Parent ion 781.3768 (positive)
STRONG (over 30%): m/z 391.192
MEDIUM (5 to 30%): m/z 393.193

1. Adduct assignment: [2M+H]+
2. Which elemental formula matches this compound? C18H26N6O2S
3. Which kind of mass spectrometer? Bruker timsTOF Pro 2
4. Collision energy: 40 eV
5. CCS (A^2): 269.6
